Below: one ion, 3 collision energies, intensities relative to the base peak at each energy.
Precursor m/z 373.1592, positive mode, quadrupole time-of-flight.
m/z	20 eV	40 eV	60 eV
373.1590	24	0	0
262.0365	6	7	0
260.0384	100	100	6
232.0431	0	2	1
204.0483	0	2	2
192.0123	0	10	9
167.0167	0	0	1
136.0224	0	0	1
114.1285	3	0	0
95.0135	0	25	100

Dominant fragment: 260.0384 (C13H10NO3S+) at low energy, 95.0135 (C5H3O2+) at high energy.
Adduct: [M+H]+
Fragments: 260.0384 C13H10NO3S+, 95.0135 C5H3O2+
Formula: C20H24N2O3S
Smiles: CC1(C)CN(C(=O)c2c(NC(=O)c3ccco3)sc3c2CCC3)C1(C)C
Name: N-[3-(2,2,3,3-tetramethylazetidine-1-carbonyl)-4H,5H,6H-cyclopenta[b]thiophen-2-yl]furan-2-carboxamide
